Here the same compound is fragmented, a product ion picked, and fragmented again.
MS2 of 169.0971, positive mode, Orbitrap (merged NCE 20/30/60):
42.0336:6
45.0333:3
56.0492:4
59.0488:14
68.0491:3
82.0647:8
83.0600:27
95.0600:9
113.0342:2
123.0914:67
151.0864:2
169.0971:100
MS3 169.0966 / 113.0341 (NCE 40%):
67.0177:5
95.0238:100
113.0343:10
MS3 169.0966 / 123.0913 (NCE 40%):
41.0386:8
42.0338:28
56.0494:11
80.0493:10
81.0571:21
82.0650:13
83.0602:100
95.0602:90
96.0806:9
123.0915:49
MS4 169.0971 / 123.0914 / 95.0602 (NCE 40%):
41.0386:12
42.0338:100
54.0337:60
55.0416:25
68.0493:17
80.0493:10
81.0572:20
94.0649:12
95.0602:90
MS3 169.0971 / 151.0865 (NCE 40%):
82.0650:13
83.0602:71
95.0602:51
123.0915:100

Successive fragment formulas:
C8H13N2O2+, minus C4H8 gives C4H5N2O2+
C8H13N2O2+, minus CH2O2 gives C7H11N2+, minus C2H4 gives C5H7N2+
C8H13N2O2+, minus H2O gives C8H11N2O+
ADDUCT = [M+H]+
FORMULA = C8H12N2O2
SMILES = Cn1cc(C(C)(C)C(=O)O)cn1
